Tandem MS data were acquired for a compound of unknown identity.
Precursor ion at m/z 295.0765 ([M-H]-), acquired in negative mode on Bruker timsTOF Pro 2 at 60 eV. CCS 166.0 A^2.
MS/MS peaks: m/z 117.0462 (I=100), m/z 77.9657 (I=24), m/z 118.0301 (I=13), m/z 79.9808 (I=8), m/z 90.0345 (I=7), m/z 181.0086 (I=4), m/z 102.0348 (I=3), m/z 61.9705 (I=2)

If [M-H]- is correct, the neutral compound is 295.0765 + 1.0073 = 296.0838 Da.
Searched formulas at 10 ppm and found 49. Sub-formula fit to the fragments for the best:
C12H14FN4O2P -0.2 ppm, 99%
C13H16N2O4S +2.4 ppm, 100%
C9H15F2N4O3P -4.1 ppm, 96%
Tie-break: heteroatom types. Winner C13H16N2O4S (+2.4 ppm, RDBE 7); runner-up C12H14FN4O2P needs more element kinds.
Identify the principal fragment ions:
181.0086 C7H5N2O2S-, loss of C6H10O2
79.9808 H2NO2S-, loss of C13H13NO2
77.9657 NO2S-, loss of C13H15NO2
Putative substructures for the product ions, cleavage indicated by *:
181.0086 *NS(=O)(=O)c1cccc(C#N)c1
79.9808 *NS(*)(=O)=O
77.9657 *NS(*)(=O)=O
The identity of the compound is CCC(C)(CNS(=O)(=O)c1cccc(C#N)c1)C(=O)O, formula C13H16N2O4S.
